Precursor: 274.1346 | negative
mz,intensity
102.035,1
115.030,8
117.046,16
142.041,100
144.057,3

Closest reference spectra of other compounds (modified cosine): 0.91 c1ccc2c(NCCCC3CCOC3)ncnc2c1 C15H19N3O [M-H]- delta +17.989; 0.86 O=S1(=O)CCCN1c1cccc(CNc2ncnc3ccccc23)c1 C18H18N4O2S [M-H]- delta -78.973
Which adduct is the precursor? [M-H]-
Formula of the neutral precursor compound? C18H17N3
Structure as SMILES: c1ccc(C(Nc2ncnc3ccccc23)C2CC2)cc1
Which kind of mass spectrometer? Bruker timsTOF Pro 2
CE: 60 eV
CCS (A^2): 169.2
